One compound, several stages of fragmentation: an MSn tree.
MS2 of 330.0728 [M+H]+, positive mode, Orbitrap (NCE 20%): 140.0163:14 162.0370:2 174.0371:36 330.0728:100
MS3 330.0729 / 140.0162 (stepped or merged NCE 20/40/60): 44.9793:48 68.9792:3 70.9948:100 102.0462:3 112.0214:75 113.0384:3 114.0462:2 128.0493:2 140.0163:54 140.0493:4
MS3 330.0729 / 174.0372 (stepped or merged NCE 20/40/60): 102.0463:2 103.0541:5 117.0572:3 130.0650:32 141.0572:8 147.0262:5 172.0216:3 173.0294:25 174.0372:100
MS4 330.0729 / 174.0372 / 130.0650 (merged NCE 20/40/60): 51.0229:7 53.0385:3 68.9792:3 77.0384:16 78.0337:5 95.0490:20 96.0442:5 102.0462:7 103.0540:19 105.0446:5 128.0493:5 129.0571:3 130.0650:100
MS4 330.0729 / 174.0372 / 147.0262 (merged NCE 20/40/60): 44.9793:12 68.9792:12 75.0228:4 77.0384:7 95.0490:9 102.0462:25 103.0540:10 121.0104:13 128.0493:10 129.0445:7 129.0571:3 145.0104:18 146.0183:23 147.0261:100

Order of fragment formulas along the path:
C16H16N3OS2+, minus C10H10N2S gives C6H6NOS+
C16H16N3OS2+, minus C6H8N2OS gives C10H8NS+, minus CS gives C9H8N+
C16H16N3OS2+, minus C6H8N2OS gives C10H8NS+, minus CHN gives C9H7S+
FORMULA	C16H15N3OS2
SMILES	Cc1nc(C)c(C(=O)NCc2cccnc2-c2cccs2)s1
